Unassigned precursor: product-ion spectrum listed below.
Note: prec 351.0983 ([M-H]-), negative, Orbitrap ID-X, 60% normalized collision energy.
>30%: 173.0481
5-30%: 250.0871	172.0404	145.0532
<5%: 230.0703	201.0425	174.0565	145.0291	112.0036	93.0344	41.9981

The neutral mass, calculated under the [M-H]- assumption, is 351.0983 + 1.0073 = 352.1056 Da.
The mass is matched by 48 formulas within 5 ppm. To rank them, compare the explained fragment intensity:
C19H16N2O5 -1.0 ppm, 100%
C14H17ClN6O3 +1.4 ppm, 100%
C13H17N6O4P +2.0 ppm, 100%
C12H16N8O3S -2.9 ppm, 100%
C12H13FN8O4 +3.4 ppm, 100%
Equal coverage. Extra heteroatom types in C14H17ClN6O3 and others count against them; C19H16N2O5 stands (-1.0 ppm, RDBE 13).
Working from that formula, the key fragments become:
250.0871 C16H12NO2-, loss of C3H3NO3
173.0481 C10H7NO2-, loss of C9H8NO3
172.0404 C10H6NO2-, loss of C9H9NO3
145.0532 C9H7NO-, loss of C10H8NO4
93.0344 C6H5O-, loss of C13H10N2O4
Matched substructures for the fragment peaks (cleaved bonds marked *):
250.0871 *c1nc(C)c2cc(Oc3ccccc3)ccc2c1O
173.0481 *Oc1ccc2c(O)c(*)nc(C)c2c1
172.0404 *Oc1ccc2c(O)c(*)nc(C)c2c1
93.0344 *Oc1ccccc1
Annotated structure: Roxadustat (C19H16N2O5), Cc1nc(C(=O)NCC(=O)O)c(O)c2ccc(Oc3ccccc3)cc12
To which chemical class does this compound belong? Organic acids and derivatives > Carboxylic acids and derivatives > Amino acids, peptides, and analogues
